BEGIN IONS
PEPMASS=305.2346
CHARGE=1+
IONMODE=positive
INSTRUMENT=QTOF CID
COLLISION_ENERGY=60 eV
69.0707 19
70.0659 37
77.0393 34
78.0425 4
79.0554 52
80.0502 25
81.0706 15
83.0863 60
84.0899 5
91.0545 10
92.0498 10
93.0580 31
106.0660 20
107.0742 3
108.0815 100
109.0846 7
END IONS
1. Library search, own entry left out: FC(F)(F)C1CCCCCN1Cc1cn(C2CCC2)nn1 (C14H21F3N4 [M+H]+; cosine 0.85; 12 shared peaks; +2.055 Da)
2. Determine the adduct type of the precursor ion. [M+H]+
3. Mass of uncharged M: 304.2263
4. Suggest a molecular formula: C17H28N4O
5. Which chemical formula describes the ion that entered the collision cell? C17H29N4O+
6. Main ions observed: 108.0815 C7H10N+; 106.0660 C7H8N+; 93.0580 C6H7N+; 83.0863 C6H11+; 80.0502 C5H6N+; 79.0554 C6H7+; 77.0393 C6H5+; 70.0659 C4H8N+
7. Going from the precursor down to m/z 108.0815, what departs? C10H19N3O
8. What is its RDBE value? 6
9. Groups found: amide
10. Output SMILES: CC1CC(C(=O)NCc2cn(C3CCC3)nn2)CC(C)(C)C1
